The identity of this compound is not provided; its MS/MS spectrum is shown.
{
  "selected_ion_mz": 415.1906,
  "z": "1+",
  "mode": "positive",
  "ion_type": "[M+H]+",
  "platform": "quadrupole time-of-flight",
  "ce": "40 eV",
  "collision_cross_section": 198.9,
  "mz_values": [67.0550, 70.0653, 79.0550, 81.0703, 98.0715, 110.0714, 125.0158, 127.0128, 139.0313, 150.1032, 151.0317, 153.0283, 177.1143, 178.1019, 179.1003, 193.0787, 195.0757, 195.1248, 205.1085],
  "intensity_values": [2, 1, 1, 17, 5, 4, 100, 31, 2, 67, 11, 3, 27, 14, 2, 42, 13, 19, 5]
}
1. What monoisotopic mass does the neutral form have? 414.1823
2. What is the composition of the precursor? C22H28ClN4O2+
3. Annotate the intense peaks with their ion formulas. 205.1085 C10H13N4O+, 195.1248 C9H15N4O+, 193.0787 C12H14Cl+, 177.1143 C9H13N4+, 151.0317 C9H8Cl+, 150.1032 C8H12N3+, 125.0158 C7H6Cl+, 81.0703 C6H9+
4. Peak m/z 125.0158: C7H6Cl+
5. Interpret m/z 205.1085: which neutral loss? C12H15ClO
6. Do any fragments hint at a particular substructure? 125.0158 = chlorobenzyl
7. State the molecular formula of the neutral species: C22H27ClN4O2
8. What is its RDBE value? 11
9. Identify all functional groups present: amide; lactam; benzene ring; pyrazole; aryl chloride
10. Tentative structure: Cn1ccc(N2CCCC(NC(=O)C3(c4cccc(Cl)c4)CCCCC3)C2=O)n1
11. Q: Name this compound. 1-(3-chlorophenyl)-N-[1-(1-methyl-1H-pyrazol-3-yl)-2-oxopiperidin-3-yl]cyclohexane-1-carboxamide
